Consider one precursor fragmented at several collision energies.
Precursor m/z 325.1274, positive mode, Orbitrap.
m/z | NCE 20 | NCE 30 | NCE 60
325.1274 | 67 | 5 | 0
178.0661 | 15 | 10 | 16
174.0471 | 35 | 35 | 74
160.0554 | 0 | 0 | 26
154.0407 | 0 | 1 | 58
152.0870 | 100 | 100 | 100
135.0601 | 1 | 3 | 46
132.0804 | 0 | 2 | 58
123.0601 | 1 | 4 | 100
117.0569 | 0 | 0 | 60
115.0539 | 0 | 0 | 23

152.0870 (C9H11FN+) dominates at low energy and 123.0601 (C8H8F+) at high energy.
Give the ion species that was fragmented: [M+H]+
Candidate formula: C15H15F3N4O
Give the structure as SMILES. O=C(Nc1ccn(CC(F)F)n1)N1CCc2cc(F)ccc2C1
